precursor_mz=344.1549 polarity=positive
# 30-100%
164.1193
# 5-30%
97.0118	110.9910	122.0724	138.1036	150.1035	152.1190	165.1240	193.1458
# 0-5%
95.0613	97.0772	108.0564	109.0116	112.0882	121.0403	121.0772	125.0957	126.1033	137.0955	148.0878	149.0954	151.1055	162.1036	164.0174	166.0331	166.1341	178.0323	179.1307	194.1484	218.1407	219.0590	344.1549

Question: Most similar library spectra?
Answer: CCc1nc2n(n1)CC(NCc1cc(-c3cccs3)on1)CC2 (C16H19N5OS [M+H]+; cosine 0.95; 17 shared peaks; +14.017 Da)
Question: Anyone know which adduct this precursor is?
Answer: [M+H]+
Question: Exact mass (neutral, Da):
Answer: 343.1467
Question: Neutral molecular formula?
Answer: C17H21N5OS
Question: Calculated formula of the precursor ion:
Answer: C17H22N5OS+
Question: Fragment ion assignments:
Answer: 193.1458 C10H17N4+; 164.1193 C9H14N3+; 152.1190 C8H14N3+; 150.1035 C8H12N3+; 138.1036 C7H12N3+; 126.1033 C6H12N3+; 122.0724 C6H8N3+; 97.0772 C5H9N2+
Question: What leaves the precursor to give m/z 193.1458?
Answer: C7H5NOS
Question: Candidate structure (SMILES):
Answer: CC(C)c1nc2n(n1)CC(NCc1cc(-c3cccs3)on1)CC2
Question: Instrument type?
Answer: Bruker timsTOF Pro 2
Question: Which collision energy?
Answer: 40 eV
Question: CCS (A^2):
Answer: 181.8
